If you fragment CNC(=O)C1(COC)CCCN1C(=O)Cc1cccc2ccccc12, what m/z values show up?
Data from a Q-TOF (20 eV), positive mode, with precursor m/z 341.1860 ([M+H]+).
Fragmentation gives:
114.0922[100%]
141.0707[3%]
173.1293[11%]
282.1495[28%]
309.1605[26%]
310.1444[9%]
CCS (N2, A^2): 177.8
